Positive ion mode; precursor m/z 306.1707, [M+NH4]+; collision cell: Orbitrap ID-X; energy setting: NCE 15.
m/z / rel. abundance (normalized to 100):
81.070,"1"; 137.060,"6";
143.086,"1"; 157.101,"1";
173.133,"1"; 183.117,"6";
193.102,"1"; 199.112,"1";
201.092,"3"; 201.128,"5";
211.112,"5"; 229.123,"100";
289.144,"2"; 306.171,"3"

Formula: C17H20O4
Precursor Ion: C17H24NO4+
Fragments: 229.123 C15H17O2+, 183.117 C14H15+, 137.060 C8H9O2+
Class: Lipids and lipid-like molecules > Prenol lipids > Terpene lactones
Np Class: Terpenoids > Sesquiterpenoids
Smiles: C=C1C(=O)OC2C1CCC(=C)C1CC(OC(C)=O)C(=C)C12
Name: Zaluzanin D
